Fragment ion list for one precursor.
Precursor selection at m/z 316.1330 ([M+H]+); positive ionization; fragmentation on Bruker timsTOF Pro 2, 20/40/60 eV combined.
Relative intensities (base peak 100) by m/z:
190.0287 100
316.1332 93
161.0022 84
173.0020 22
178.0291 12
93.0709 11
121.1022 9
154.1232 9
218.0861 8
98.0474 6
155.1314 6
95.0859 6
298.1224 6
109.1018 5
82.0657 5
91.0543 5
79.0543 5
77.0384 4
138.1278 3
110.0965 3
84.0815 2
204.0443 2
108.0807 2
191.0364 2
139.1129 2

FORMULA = C13H21N3O4S
GROUPS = aniline nitrogen; sulfonamide; piperidine
SMILES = Cc1onc(N)c1S(=O)(=O)N1CCC(C2CCCO2)CC1
